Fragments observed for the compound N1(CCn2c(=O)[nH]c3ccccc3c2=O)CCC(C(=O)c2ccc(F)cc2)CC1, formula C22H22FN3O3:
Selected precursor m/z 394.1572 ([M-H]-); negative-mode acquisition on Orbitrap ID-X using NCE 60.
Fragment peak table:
41.9981	46
116.0377	21
118.0296	17
145.0406	12
160.0276	29
161.0354	100
174.0430	19
